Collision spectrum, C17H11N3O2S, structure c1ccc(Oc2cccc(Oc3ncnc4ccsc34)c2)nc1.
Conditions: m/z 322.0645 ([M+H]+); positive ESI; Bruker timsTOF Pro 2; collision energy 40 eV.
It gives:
78.0338 (103) C5H4N+, 98.0063 (118), 115.0546 (101), 126.0013 (724), 135.9854 (118) C6H2NOS+, 141.0577 (93) C10H7N+, 142.0655 (118) C10H8N+, 170.0607 (999) C11H8NO+, 197.0716 (79), 199.0327 (65) C11H7N2S+, 227.0278 (195) C12H7N2OS+, 322.0647 (230) C17H12N3O2S+
Collision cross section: 172.0
